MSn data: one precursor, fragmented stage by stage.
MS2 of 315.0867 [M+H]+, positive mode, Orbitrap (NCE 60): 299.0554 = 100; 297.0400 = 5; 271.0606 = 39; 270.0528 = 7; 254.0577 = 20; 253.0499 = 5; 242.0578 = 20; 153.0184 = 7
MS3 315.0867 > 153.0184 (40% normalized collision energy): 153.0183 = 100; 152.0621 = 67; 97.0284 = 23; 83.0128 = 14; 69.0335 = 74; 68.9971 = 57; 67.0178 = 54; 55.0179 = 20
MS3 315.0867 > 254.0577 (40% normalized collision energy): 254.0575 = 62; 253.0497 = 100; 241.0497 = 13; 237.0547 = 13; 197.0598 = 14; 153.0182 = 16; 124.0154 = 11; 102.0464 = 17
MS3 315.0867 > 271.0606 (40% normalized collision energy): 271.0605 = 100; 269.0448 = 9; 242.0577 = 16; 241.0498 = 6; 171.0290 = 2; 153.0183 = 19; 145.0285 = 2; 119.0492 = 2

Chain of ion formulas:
C17H15O6+ -(C2H5O2)-> C15H10O4+
C17H15O6+ -(C2H4O)-> C15H11O5+
Formula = C17H14O6
Class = Flavonoids / O-methylated flavonoids
Smiles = COc1ccc(-c2cc(=O)c3c(O)cc(O)cc3o2)cc1OC
Name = 4'-METHYLCHRYSOERIOL
Main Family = Asteraceae
